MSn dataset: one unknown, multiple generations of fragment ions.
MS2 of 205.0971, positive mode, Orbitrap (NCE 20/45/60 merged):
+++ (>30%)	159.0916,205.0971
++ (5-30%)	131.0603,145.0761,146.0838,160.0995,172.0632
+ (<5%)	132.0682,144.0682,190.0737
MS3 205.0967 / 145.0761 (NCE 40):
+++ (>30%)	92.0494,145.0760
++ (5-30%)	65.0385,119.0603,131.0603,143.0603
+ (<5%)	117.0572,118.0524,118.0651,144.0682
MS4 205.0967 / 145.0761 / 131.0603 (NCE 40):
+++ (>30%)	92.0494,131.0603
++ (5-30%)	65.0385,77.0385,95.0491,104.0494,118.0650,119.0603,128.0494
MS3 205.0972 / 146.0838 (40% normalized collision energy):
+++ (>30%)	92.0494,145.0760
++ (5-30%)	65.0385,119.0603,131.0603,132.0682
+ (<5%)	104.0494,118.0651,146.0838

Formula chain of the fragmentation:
C11H13N2O2+, minus C2H4O2 gives C9H9N2+, minus CH2 gives C8H7N2+
C11H13N2O2+, minus C2H3O2 gives C9H10N2+
- Ion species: [M+H]+
- What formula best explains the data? C11H12N2O2
- Proposed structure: CCc1nc2ccccc2n1CC(=O)O
